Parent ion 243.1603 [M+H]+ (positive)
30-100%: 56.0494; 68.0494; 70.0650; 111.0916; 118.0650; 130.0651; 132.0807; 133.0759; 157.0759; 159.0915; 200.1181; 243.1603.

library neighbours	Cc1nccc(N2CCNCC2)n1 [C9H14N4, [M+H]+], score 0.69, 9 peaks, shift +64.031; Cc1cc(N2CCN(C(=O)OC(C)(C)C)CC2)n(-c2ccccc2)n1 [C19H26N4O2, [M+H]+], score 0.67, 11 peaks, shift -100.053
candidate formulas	C14H18N4 (-0.5 ppm)
formula	C14H18N4
groups	secondary amine; benzene ring; piperazine; pyrazole
smiles	Cc1cc(N2CCNCC2)n(-c2ccccc2)n1
instrument	Orbitrap ID-X
collision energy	45% (normalized)
